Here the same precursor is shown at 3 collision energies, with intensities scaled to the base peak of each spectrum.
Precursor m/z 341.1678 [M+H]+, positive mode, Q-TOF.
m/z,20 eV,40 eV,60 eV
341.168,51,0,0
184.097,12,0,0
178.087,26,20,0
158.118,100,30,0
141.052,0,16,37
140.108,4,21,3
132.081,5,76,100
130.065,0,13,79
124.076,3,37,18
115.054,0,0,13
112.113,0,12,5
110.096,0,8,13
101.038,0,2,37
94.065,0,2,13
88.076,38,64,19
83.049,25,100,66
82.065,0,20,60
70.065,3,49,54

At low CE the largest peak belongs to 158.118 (C8H16NO2+); by high CE, 132.081 (C9H10N+) is largest.
Annotate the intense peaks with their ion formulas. 184.097 C9H14NO3+, 178.087 C10H12NO2+, 158.118 C8H16NO2+, 141.052 C8H7F2+, 140.108 C8H14NO+, 132.081 C9H10N+, 130.065 C9H8N+, 124.076 C7H10NO+
What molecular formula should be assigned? C17H22F2N2O3
Proposed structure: CC1CN(C(=O)NCCc2ccc(F)c(F)c2)CC2(CCOC2)O1
Which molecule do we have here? N-[2-(3,4-difluorophenyl)ethyl]-7-methyl-2,6-dioxa-9-azaspiro[4.5]decane-9-carboxamide
